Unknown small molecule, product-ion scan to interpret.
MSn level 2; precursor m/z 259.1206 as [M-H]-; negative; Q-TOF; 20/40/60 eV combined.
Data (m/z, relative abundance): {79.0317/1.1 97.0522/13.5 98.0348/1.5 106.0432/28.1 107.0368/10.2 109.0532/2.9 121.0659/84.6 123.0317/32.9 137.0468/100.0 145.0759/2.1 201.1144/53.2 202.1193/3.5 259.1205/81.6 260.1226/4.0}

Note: [M-H]- assumed; M = 259.1206 + 1.0073 = 260.1279 Da.
11 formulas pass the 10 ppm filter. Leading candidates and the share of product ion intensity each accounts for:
C13H16N4O2 +2.1 ppm, 98%
C10H17FN4O3 -2.3 ppm, 98%
C11H21N2O3P -4.2 ppm, 97%
C12H21ClN2O2 -4.9 ppm, 97%
C12H20O6 +7.3 ppm, 93%
Result: C13H16N4O2 (+2.1 ppm, RDBE 8). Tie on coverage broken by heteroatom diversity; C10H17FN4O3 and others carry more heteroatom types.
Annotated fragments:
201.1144 C11H13N4-, loss of C2H2O2
137.0468 C5H5N4O-, loss of C8H10O
123.0317 C4H3N4O-, loss of C9H12O
121.0659 C8H9O-, loss of C5H6N4O
97.0522 C3H5N4-, loss of C10H10O2
Which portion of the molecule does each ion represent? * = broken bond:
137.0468 *CC(=O)Nc1n[nH]c(C)n1
123.0317 *C(=O)Nc1n[nH]c(C)n1
121.0659 *Oc1ccc(CC)cc1
97.0522 *Nc1n[nH]c(C)n1
Verdict: C(Oc1ccc(CC)cc1)C(=O)Nc1n[nH]c(C)n1 (formula C13H16N4O2).
